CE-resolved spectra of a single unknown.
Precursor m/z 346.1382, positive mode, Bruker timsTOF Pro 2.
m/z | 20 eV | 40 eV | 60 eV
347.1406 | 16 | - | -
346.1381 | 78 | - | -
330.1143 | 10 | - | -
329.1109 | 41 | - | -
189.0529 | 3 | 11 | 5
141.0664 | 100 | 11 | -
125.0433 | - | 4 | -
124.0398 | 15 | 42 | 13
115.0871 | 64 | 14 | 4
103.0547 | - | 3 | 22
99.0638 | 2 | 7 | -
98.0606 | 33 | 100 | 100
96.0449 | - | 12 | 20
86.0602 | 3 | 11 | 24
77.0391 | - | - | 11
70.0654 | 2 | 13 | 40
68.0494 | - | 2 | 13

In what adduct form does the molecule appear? [M+H]+. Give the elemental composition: C15H18F3N3O3. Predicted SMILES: FC(F)(F)Oc1ccc(CCNC(=O)N2CCC(C(N)=O)C2)cc1. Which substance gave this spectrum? N1-{2-[4-(trifluoromethoxy)phenyl]ethyl}pyrrolidine-1,3-dicarboxamide.
